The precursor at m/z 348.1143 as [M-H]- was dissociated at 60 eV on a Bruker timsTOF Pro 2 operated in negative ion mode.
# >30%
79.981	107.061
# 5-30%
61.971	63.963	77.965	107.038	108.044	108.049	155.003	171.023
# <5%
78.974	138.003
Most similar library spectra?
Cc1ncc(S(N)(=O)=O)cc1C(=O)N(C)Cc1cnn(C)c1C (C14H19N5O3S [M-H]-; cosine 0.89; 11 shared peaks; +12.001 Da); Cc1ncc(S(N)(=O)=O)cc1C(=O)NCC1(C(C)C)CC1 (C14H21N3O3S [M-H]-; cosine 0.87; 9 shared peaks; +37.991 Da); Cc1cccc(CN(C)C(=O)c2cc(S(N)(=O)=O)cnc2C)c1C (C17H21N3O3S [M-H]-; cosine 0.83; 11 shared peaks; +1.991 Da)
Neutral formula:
C15H19N5O3S
Annotated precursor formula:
C15H18N5O3S-
Structural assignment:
Cc1ncc(S(N)(=O)=O)cc1C(=O)N1CCCCC1c1ncc[nH]1
